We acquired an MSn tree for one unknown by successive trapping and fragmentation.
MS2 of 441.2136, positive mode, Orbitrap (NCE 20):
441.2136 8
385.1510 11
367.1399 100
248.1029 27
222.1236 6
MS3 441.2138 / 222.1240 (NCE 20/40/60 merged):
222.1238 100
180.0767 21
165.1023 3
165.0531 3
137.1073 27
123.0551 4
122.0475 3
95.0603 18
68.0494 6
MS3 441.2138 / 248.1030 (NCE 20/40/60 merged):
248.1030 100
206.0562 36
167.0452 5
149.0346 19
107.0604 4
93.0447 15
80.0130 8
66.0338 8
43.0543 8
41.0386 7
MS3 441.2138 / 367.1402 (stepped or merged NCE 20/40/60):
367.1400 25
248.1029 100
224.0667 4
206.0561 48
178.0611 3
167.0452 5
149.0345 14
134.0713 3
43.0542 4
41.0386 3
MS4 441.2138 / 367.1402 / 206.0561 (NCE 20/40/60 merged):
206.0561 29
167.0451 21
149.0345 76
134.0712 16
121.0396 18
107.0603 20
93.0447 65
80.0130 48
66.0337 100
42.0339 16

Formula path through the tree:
C23H29N4O5+, minus C12H13NO3 gives C11H16N3O2+
C23H29N4O5+, minus C11H15NO2 gives C12H14N3O3+
C23H29N4O5+, minus C4H10O gives C19H19N4O4+, minus C10H11NO gives C9H8N3O3+
ADDUCT: [M+H]+
FORMULA: C23H28N4O5
SMILES: CCCCOC(=O)c1ccc(NC(=O)c2cc3c(=O)n(C)c(=O)n(C)c3n2CCC)cc1
